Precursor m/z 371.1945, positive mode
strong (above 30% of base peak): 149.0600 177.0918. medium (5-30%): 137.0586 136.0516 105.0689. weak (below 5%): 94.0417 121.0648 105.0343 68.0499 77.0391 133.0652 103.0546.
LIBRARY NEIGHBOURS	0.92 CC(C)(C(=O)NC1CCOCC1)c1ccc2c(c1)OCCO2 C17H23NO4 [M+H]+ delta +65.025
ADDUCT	[M+Na]+
CANDIDATE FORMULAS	C19H34ClFS (-0.3 ppm), C12H28N8O2S (-0.9 ppm), C19H28N2O4 (+1.1 ppm), C17H27F3N2O2 (+8.1 ppm); 29 CHNOPSFCl formulas within 10 ppm
FORMULA	C19H28N2O4
PRECURSOR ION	C19H28N2NaO4+
FRAGMENTS	177.0918 C11H13O2+, 149.0600 C9H9O2+, 137.0586 C8H9O2+
DIAGNOSTIC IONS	77.0391 = phenyl
SMILES	CC(C)(C)C(=O)NCCC(=O)NC(C)(C)c1ccc2c(c1)OCCO2
INSTRUMENT	Bruker timsTOF Pro 2
COLLISION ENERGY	60 eV
CCS	184.6
